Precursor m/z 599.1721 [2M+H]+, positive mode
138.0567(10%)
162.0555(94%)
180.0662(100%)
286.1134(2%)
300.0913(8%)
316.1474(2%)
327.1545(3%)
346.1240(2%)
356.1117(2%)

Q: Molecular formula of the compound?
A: C13H17NO5S
Q: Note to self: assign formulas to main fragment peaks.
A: 300.0913 C13H18NO5S+, 180.0662 C9H10NO3+, 162.0555 C9H8NO2+, 138.0567 C4H12NO2S+
Q: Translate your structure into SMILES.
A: CC(C)(C)S(=O)(=O)CC(=O)Nc1cccc(C(=O)O)c1
Q: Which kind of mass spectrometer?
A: Bruker timsTOF Pro 2
Q: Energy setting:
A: 40 eV
Q: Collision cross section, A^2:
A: 230.1
